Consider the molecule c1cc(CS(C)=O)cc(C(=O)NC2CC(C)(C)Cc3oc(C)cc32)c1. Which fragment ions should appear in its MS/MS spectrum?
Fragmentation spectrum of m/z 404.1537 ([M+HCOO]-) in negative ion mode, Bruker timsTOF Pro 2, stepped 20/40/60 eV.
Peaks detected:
358.1488:999[C20H24NO3S-] 295.1575:835 308.1664:112 133.0521:100
CCS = 202.6
